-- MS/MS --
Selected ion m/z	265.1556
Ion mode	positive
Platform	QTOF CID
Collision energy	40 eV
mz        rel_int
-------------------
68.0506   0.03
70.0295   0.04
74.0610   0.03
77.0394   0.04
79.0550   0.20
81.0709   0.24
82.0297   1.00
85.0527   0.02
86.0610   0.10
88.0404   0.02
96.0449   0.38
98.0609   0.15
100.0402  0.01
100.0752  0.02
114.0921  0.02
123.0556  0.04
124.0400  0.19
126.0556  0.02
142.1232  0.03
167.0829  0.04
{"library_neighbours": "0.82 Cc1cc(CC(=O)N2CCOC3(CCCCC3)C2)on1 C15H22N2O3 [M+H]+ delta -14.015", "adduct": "[M+H]+", "neutral_mass": "264.1474", "candidate_formulas": "C11H21FN2O4 (-0.8 ppm), C13H25ClO3 (-3.4 ppm), C14H20N2O3 (+3.5 ppm), C12H22F2N2S (+4.3 ppm), C11H24N2O3S (-9.2 ppm); 12 CHNOPSFCl formulas within 10 ppm", "formula": "C14H20N2O3", "groups": "amide; morpholine", "smiles": "Cc1cc(CC(=O)N2CCOCC2C2CCC2)on1"}
